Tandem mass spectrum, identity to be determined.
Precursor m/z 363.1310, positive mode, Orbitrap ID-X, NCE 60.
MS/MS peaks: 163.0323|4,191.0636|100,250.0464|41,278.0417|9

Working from [M+H]+: M = 363.1310 - 1.0073 = 362.1237 Da.
Considering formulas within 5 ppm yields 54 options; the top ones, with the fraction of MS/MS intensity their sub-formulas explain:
C17H22N4OS2 +0.6 ppm, 100%
C16H24ClFN2O2S +1.7 ppm, 100%
C15H24FN2O3PS +2.2 ppm, 100%
C12H17F3N8S -3.2 ppm, 73%
C14H20F2N4O3S +3.6 ppm, 100%
Tie-break: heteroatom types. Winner C17H22N4OS2 (+0.6 ppm, RDBE 9); runner-up C14H20F2N4O3S needs more element kinds.
Sub-formulas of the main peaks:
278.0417 C12H12N3OS2+, loss of piperidine (C5H11N)
250.0464 C11H12N3S2+, loss of C6H11NO
191.0636 C10H11N2S+, loss of C7H12N2OS
Product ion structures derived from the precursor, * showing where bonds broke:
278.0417 *C(=O)CSc1nc(N)c2c3c(sc2n1)CCCC3
250.0464 *CSc1nc(N)c2c3c(sc2n1)CCCC3
191.0636 *c1nc(*)c2c3c(sc2n1)CCCC3
These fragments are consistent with 2-[(4-amino-5,6,7,8-tetrahydro-[1]benzothiolo[2,3-d]pyrimidin-2-yl)sulfanyl]-1-piperidin-1-ylethanone, C17H22N4OS2 (c12nc(SCC(=O)N3CCCCC3)nc(N)c1c1c(s2)CCCC1).
